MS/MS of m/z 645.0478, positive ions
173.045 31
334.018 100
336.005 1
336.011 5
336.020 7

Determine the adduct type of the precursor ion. [2M+Na]+. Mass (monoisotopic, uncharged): 311.0286. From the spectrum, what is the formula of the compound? C13H13NO4S2. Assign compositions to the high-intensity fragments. 334.018 C13H13NNaO4S2+. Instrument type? Bruker timsTOF Pro 2. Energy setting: 40 eV. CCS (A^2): 236.1.
